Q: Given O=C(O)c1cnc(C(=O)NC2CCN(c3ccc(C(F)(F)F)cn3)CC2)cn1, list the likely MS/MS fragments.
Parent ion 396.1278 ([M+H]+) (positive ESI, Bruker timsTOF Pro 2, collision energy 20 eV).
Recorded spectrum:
Tall (30-100%) | 175.0482 [C7H6F3N2+], 229.0952 [C11H12F3N2+], 352.1386 [C16H17F3N5O+], 396.1290 [C17H17F3N5O3+]
Medium (5-30%) | 332.1324
CCS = 195.1
